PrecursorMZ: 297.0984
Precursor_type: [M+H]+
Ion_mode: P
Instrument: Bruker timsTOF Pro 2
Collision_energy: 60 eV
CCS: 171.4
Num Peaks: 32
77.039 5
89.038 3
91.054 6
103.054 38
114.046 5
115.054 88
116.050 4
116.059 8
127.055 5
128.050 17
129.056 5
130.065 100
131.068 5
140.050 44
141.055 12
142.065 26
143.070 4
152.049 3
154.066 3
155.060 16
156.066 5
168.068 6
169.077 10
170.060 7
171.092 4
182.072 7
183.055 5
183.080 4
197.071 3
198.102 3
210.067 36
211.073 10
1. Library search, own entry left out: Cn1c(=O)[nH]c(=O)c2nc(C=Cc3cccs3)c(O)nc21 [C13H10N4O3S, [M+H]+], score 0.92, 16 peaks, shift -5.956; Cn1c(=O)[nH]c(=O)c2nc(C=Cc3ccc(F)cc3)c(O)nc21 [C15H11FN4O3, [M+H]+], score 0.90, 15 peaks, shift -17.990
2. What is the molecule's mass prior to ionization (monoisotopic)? 296.0909
3. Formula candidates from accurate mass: C15H12N4O3 (+0.6 ppm), C11H16F3N2O2P (+3.3 ppm), C9H17ClN4O5 (+8.0 ppm), C11H18ClFN2O4 (-9.4 ppm); 41 CHNOPSFCl formulas within 10 ppm
4. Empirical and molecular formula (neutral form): C15H12N4O3
5. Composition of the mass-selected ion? C15H13N4O3+
6. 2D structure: Cn1c(=O)[nH]c(=O)c2nc(C=Cc3ccccc3)c(O)nc21
